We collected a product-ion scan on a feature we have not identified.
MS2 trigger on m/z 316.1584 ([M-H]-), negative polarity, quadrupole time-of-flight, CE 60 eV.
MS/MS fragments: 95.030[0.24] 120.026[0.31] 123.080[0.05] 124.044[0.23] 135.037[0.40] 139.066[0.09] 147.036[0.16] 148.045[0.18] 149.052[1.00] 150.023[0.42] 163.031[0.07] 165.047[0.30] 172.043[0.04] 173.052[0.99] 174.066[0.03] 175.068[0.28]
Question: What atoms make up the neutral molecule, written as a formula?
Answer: C16H20FN5O
Question: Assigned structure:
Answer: CC(C)c1nc(CN2CCC(=O)N(C)c3cc(F)ccc32)n[nH]1
